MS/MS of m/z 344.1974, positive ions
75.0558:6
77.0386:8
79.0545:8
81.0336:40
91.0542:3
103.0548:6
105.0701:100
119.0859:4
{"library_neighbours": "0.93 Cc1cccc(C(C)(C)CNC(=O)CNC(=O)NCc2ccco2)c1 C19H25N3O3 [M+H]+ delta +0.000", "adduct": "[M+H]+", "candidate_formulas": "C19H25N3O3 (+1.5 ppm), C16H26FN3O4 (-1.8 ppm), C16H32ClF2NS (-3.2 ppm), C11H26FN5O6 (+9.9 ppm); 39 CHNOPSFCl formulas within 10 ppm", "formula": "C19H25N3O3", "fragments": "105.0701 C8H9+, 103.0548 C8H7+, 91.0542 C7H7+, 81.0336 C5H5O+, 79.0545 C6H7+, 77.0386 C6H5+, 75.0558 C2H7N2O+", "groups": "amide, urea, benzene ring, furan", "smiles": "Cc1ccccc1CC(C)(C)NC(=O)CNC(=O)NCc1ccco1", "instrument": "Bruker timsTOF Pro 2", "collision_energy": "60 eV", "ccs": "185.7"}
